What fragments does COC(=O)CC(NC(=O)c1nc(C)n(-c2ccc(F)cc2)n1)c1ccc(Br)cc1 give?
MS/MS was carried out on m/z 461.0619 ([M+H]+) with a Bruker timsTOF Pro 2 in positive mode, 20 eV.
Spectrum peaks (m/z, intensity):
221.084 100
198.977 7
204.058 5
461.064 5
240.986 2
